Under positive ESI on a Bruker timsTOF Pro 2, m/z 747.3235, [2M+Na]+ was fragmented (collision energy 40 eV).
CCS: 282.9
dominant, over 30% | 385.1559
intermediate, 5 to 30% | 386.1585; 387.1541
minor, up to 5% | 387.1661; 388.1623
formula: C19H26N2O3S
precursor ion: C38H52N4NaO6S2+
fragments: 385.1559 C19H26N2NaO3S+
